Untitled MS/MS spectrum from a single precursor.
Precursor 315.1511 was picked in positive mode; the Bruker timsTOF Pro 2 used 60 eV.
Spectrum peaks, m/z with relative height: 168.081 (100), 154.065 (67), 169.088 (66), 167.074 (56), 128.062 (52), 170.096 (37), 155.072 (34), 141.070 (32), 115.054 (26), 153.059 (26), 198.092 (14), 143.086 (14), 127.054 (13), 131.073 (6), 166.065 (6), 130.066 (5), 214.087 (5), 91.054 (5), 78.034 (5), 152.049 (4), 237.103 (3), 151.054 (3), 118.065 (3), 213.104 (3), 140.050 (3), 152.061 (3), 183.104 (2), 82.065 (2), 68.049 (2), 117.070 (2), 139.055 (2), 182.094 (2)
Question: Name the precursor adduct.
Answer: [M+H]+
Question: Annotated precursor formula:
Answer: C18H20FN2O2+
Question: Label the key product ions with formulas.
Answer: 170.096 C12H12N+; 169.088 C12H11N+; 168.081 C12H10N+; 166.065 C12H8N+; 155.072 C11H9N+; 154.065 C11H8N+; 130.066 C6H9FNO+; 91.054 C7H7+
Question: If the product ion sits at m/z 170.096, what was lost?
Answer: C6H8FNO2
Question: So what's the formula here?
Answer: C18H19FN2O2
Question: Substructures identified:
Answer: amide; alcohol; benzene ring; pyridine; pyrrolidine
Question: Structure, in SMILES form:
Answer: c1cc(C)ccc1-c1cncc(C(=O)N2CC(F)CC2CO)c1
